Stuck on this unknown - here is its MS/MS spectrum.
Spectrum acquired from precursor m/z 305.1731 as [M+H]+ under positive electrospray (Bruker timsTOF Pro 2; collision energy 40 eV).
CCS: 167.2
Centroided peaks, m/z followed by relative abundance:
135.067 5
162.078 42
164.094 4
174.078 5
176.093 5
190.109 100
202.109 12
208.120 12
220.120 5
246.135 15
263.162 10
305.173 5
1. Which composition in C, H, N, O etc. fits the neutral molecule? C14H20N6O2
2. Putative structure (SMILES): CCn1cnc2c(N3CCOC(CNC(C)=O)C3)ncnc21
